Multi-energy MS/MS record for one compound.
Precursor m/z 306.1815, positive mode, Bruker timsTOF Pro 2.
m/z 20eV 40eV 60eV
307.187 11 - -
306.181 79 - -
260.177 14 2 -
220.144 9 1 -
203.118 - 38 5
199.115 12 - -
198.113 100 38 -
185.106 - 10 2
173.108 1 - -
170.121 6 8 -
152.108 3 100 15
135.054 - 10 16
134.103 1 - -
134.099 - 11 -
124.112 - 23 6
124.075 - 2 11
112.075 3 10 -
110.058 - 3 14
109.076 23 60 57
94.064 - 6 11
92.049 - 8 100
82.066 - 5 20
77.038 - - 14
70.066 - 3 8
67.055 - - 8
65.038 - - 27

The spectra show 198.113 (C10H16NO3+) as the strongest signal at low energy, with 92.049 (C6H6N+) taking its place at high energy.
1. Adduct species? [M+H]+
2. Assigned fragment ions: 260.177 C15H22N3O+; 203.118 C12H15N2O+; 198.113 C10H16NO3+; 185.106 C12H13N2+; 152.108 C9H14NO+; 135.054 C7H7N2O+; 134.099 C9H12N+; 124.112 C8H14N+
3. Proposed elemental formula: C16H23N3O3
4. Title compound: 2-{4-[(5-methylpyridin-2-yl)carbamoyl]piperidin-1-yl}butanoic acid
5. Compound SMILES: CCC(C(=O)O)N1CCC(C(=O)Nc2ccc(C)cn2)CC1
